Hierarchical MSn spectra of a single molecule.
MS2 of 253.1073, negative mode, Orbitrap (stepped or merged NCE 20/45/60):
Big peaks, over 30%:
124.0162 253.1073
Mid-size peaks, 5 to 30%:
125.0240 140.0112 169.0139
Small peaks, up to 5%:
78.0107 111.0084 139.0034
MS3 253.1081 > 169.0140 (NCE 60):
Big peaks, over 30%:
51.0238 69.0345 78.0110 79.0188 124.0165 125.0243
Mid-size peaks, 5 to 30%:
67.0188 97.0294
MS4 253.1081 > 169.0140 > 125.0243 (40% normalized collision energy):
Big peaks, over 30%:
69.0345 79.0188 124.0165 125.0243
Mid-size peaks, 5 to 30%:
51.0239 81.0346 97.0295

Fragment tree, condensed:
C13H17O5- -(C6H12)-> C7H5O5- -(CO2)-> C6H5O3-
1. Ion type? [M-H]-
2. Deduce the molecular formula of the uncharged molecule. C13H18O5
3. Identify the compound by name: Hexyl gallate
4. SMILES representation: CCCCCCOC(=O)c1cc(O)c(O)c(O)c1
